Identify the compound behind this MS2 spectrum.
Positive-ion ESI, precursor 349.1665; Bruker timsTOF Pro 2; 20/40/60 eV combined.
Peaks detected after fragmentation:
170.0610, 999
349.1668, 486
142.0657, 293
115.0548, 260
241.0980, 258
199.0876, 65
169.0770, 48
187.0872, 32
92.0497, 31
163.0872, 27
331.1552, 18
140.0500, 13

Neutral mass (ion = [M+H]+): 349.1665 - 1.0073 = 348.1592 Da.
Taking C20H20N4O2 from the 64 candidates at 10 ppm (+1.7 ppm error, RDBE 13).
Given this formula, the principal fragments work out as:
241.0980 C14H13N2O2+, loss of C6H8N2
199.0876 C12H11N2O+, loss of C8H10N2O
187.0872 C11H11N2O+, loss of C9H10N2O
170.0610 C11H8NO+, loss of C9H13N3O
169.0770 C11H9N2+, loss of C9H12N2O2
142.0657 C10H8N+, loss of C10H13N3O2
92.0497 C6H6N+, loss of C14H15N3O2
Rough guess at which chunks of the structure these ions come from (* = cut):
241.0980 *C(=O)CCNC(=O)c1cccc2ccc(C)nc12
199.0876 *CNC(=O)c1cccc2ccc(C)nc12
187.0872 *NC(=O)c1cccc2ccc(C)nc12
170.0610 *C(=O)c1cccc2ccc(C)nc12
The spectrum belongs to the C20H20N4O2 compound N(CCC(=O)NCc1cccnc1)C(=O)c1cccc2ccc(C)nc12.
